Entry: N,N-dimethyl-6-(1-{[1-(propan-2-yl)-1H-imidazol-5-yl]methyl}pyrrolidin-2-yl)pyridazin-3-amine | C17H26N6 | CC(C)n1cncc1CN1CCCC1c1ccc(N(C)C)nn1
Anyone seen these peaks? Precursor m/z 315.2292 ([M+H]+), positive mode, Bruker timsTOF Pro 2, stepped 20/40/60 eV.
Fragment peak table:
strong (>30%): 81.0455 123.0925 205.1459
medium (5-30%): 124.0883 133.0765 174.1031 176.1188 177.1168 191.1306 315.2294
weak (<5%): 131.0608 164.1186
Collision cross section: 260.7
